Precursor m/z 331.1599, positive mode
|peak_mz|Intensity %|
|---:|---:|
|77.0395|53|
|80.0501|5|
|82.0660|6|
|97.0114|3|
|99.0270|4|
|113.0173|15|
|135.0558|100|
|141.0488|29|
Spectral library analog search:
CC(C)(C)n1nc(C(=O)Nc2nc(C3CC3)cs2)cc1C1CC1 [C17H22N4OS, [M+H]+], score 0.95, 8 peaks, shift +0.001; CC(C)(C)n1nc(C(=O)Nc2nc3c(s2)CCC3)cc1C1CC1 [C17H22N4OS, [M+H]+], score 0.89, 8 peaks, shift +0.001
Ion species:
[M+H]+
Formulas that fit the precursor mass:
C17H22N4OS (+3.6 ppm), C9H18F4N8O (-4.1 ppm), C21H24ClF (-7.4 ppm); 43 CHNOPSFCl formulas within 10 ppm
From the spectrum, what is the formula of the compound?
C17H22N4OS
Write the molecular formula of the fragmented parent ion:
C17H23N4OS+
Interpreted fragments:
141.0488 C6H9N2S+, 135.0558 C7H7N2O+, 113.0173 C4H5N2S+
In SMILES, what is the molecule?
CC(C)(C)n1nc(C2CC2)cc1C(=O)Nc1nc(C2CC2)cs1
Instrument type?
Bruker timsTOF Pro 2
CE:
60 eV
Collision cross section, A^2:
188.3
